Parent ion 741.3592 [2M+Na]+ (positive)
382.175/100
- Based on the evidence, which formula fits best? C19H25N3O4
- What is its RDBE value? 9
- Which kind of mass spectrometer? Bruker timsTOF Pro 2
- Energy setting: stepped 20/40/60 eV
- CCS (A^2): 269.1
